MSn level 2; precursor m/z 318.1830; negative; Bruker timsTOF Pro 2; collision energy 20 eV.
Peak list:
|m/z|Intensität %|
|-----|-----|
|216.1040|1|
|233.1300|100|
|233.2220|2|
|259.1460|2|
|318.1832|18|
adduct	[M-H]-
formula	C17H25N3O3
smiles	CC(CC(N)=O)NC(=O)CNC(=O)c1ccc(C(C)(C)C)cc1
